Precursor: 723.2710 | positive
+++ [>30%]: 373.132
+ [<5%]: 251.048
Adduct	[2M+Na]+
Formula	C16H22N4O3S
Smiles	CSc1nc(C)c(CCC(=O)OCCc2c(C)n[nH]c2C)c(=O)[nH]1
Instrument	Bruker timsTOF Pro 2
Collision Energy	40 eV
Ccs	248.4
